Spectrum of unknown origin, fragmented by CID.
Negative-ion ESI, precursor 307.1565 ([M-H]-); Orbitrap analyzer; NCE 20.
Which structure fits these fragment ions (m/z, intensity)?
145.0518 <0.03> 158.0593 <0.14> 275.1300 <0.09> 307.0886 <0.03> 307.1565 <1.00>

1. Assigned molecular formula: C18H20N4O
2. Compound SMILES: CCC(CNc1ncnc2cnccc12)(OC)c1ccccc1
3. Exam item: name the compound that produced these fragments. N-(2-Methoxy-2-phenylbutyl)pyrido[3,4-d]pyrimidin-4-amine
